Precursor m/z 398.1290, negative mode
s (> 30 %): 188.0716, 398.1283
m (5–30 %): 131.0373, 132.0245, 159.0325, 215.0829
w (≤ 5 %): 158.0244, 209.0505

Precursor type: [M-H]-
Anyone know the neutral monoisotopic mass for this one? 399.1365
So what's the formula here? C19H21N5O3S
Any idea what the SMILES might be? CCOc1ccc(-n2ccc(=O)c(C(=O)Nc3nnc(CC(C)C)s3)n2)cc1
Instrument: Bruker timsTOF Pro 2
CE: 20/40/60 eV combined
CCS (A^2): 215.3
